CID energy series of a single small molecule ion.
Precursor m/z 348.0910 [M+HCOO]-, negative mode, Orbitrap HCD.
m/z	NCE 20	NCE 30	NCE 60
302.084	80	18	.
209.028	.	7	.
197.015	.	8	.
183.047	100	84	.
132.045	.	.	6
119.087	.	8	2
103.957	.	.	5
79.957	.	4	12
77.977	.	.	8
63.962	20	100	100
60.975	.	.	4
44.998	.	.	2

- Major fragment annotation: 302.084 C16H16NO3S-; 79.957 O3S-; 63.962 O2S-
- MolecularFormula: C16H17NO3S
- Structure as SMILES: Cc1ccc(CS(=O)(=O)CC(=O)Nc2ccccc2)cc1
